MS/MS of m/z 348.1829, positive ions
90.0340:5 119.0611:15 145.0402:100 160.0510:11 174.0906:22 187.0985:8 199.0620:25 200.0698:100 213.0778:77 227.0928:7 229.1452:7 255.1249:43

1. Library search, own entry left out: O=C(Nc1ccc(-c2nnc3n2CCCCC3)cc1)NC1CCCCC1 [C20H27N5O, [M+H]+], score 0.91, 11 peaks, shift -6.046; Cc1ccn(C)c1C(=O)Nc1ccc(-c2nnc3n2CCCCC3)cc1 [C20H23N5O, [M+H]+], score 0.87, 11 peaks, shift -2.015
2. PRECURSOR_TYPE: [M+H]+
3. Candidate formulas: C20H21N5O (+2.9 ppm), C12H25N7O3S (+4.8 ppm), C12H28F2N3O4P (-8.4 ppm); 38 CHNOPSFCl formulas within 10 ppm
4. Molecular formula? C20H21N5O
5. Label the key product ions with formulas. 255.1249 C14H15N4O+, 213.0778 C11H9N4O+, 200.0698 C10H8N4O+, 199.0620 C10H7N4O+, 119.0611 C7H7N2+
6. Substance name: 3-phenyl-1-(4-{5H,6H,7H,8H,9H-[1,2,4]triazolo[4,3-a]azepin-3-yl}phenyl)urea
7. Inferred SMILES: O=C(Nc1ccccc1)Nc1ccc(-c2nnc3n2CCCCC3)cc1
8. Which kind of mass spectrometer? Bruker timsTOF Pro 2
9. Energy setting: 60 eV
10. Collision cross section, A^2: 193.8
